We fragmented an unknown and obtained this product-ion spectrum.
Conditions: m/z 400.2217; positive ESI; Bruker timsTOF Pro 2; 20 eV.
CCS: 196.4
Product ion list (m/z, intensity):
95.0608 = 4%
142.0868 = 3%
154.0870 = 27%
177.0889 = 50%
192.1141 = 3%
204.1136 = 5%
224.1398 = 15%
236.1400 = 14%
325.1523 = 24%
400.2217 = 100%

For [M+H]+ the neutral molecule weighs 400.2217 - 1.0073 = 399.2144.
Mass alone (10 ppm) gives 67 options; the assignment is C18H25N9O2, error +3.3 ppm, RDBE 11.
Main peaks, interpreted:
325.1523 C15H17N8O+, loss of C3H9NO
236.1400 C12H18N3O2+, loss of C6H8N6
224.1398 C11H18N3O2+, loss of C7H8N6
177.0889 C7H9N6+, loss of C11H17N3O2
154.0870 C8H12NO2+, loss of C10H14N8
Conclusion: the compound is COCCN1C(=O)CC(CNc2nc(N)nc3c2cnn3C)C1c1cnn(C)c1, formula C18H25N9O2.
